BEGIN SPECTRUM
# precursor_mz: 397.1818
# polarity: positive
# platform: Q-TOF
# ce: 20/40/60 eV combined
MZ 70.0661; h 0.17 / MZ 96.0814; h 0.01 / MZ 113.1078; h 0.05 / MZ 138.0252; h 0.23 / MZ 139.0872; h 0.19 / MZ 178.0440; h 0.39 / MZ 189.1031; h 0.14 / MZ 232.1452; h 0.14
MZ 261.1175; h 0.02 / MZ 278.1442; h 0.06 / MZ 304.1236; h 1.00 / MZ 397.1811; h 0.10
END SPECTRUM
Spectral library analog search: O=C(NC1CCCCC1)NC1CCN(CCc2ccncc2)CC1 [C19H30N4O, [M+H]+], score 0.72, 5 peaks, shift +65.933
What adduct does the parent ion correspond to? [M+H]+
Possible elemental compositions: C19H28F4O2S (-0.2 ppm), C18H29N4O2PS (-0.9 ppm), C20H24N6OS (+3.3 ppm), C17H34ClN2O2PS (-5.5 ppm), C12H23ClF2N10O (+8.2 ppm); 110 CHNOPSFCl formulas within 10 ppm
Provide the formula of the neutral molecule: C20H24N6OS
What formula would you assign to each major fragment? 304.1236 C14H18N5OS+, 178.0440 C8H8N3S+, 139.0872 C7H11N2O+, 138.0252 C6H6N2S+, 70.0661 C4H8N+
Structure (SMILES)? C1(NC(=O)Nc2ccccc2)CCN(Cc2nc(-c3cnn(C)c3)cs2)CC1
